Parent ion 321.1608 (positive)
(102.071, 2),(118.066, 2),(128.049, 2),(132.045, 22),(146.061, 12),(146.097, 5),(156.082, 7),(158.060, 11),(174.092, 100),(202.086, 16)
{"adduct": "[M+H]+", "formula": "C17H21FN2O3", "fragments": "202.086 C12H12NO2+; 174.092 C11H12NO+; 132.045 C8H6NO+", "smiles": "O=C1Nc2ccccc2CC1CCC(=O)N1CC(F)CC1CO", "name": "3-{3-[(2S,4S)-4-fluoro-2-(hydroxymethyl)pyrrolidin-1-yl]-3-oxopropyl}-1,2,3,4-tetrahydroquinolin-2-one", "instrument": "Bruker timsTOF Pro 2", "collision_energy": "40 eV", "ccs": "172.0"}
